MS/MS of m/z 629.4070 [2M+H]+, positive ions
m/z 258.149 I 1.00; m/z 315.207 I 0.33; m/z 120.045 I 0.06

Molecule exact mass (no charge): 314.1994. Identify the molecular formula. C19H26N2O2. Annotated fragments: 315.207 C19H27N2O2+, 258.149 C16H20NO2+, 120.045 C7H6NO+. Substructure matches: amide, benzene ring. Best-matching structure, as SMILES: CC1(C)CCCC(C(=O)Nc2ccc(C(=O)NC3CC3)cc2)C1. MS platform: Bruker timsTOF Pro 2. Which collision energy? 40 eV. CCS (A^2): 268.2.
